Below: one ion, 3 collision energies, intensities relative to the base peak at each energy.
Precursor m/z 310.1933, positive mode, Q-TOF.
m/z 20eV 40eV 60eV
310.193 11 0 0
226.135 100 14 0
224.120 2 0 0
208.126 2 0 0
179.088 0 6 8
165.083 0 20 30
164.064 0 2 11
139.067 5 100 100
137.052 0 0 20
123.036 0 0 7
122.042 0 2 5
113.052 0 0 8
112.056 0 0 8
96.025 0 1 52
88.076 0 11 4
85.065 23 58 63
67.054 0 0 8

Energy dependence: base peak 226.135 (C11H17FN3O+) at low CE -> 139.067 (C7H8FN2+) at high CE.
ADDUCT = [M+H]+
FRAGMENTS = 226.135 C11H17FN3O+, 165.083 C9H10FN2+, 164.064 C8H7FN3+, 139.067 C7H8FN2+, 137.052 C7H6FN2+, 96.025 C5H3FN+, 88.076 C4H10NO+, 85.065 C5H9O+
FORMULA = C16H24FN3O2
SMILES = Fc1ccc(N2CCN(CCOC3CCCCO3)CC2)nc1
